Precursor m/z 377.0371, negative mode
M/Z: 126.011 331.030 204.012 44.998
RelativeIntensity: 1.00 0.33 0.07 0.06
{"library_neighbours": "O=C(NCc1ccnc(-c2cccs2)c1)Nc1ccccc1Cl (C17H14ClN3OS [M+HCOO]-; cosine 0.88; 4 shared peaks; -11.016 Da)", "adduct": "[M+HCOO]-", "candidate_formulas": "C16H13ClN2O2S (+0.8 ppm), C24H9Cl (-1.1 ppm), C14H12N4O2S2 (-3.8 ppm), C15H18Cl2O2S (-4.7 ppm); 54 CHNOPSFCl formulas within 5 ppm", "formula": "C16H13ClN2O2S", "neutral_losses": "CH2O2 (formic acid from the adduct) to 331.030", "rdbe": "11", "groups": "urea; benzene ring; furan; thiophene; aryl chloride", "smiles": "O=C(NCc1cc(-c2ccco2)cs1)Nc1ccccc1Cl", "instrument": "Orbitrap ID-X", "collision_energy": "NCE 20"}
